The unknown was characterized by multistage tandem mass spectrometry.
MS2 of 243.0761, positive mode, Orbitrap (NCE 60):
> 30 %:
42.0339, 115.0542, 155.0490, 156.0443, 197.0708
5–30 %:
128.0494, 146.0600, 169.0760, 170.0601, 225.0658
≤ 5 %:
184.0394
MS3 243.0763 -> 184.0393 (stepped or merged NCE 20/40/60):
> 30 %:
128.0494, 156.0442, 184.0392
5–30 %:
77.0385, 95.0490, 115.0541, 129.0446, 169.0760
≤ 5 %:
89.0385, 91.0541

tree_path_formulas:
C13H11N2O3+ -(C2H5NO)-> C11H6NO2+
1. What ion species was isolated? [M+H]+
2. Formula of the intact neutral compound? C13H10N2O3
3. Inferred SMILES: Cn1cc(C(=O)O)c(-c2coc3ccccc23)n1
